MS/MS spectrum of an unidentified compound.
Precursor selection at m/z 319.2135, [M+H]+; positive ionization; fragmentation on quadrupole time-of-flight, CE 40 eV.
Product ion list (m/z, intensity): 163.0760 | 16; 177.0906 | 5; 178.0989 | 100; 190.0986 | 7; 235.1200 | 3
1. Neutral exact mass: 318.2056
2. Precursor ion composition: C17H27N4O2+
3. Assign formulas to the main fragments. 235.1200 C11H15N4O2+; 190.0986 C10H12N3O+; 178.0989 C9H12N3O+
4. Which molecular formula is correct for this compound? C17H26N4O2
5. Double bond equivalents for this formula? 7
6. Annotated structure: CCC(C)(CC)NC(=O)COc1nn(C)c2nc(C)cc(C)c12
